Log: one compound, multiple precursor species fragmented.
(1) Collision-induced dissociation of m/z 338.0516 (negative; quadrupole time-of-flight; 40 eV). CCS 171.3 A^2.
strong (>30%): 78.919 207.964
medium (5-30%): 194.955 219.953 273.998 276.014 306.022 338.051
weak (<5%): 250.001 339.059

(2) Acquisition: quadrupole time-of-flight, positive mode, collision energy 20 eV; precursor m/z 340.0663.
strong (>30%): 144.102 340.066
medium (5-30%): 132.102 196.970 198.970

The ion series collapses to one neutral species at 339.0589 from 338.0516 as [M-H]-, 339.0590 from 340.0663 as [M+H]+.
1. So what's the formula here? C14H18BrN3O2
2. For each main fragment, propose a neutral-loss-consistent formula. from the [M+H]+ precursor, 196.970 C7H6BrN2+, 144.102 C7H14NO2+, 132.102 C6H14NO2+
3. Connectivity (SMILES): COC1CC(CO)N(Cc2nc3cc(Br)ccc3[nH]2)C1
